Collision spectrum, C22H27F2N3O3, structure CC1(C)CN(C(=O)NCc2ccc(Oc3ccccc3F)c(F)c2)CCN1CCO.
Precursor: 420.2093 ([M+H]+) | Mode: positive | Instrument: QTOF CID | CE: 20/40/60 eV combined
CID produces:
88.076	17	C4H10NO+
98.097	9	C6H12N+
159.150	100	C8H19N2O+
170.053	3
171.061	4	C12H8F+
191.067	8	C12H9F2+
219.062	47	C13H9F2O+
359.157	6	C20H21F2N2O2+
420.210	12	C22H28F2N3O3+
CCS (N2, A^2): 197.4
